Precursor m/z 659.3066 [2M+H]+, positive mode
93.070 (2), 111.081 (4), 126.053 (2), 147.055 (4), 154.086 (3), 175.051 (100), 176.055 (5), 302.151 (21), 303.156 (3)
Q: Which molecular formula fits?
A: C16H19N5O3
Q: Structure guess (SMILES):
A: O1CCC2(CCN(C(=O)c3ccc(OC)c(-n4cnnn4)c3)C2)C1
Q: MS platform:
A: Bruker timsTOF Pro 2
Q: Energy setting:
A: 60 eV
Q: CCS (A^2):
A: 255.8
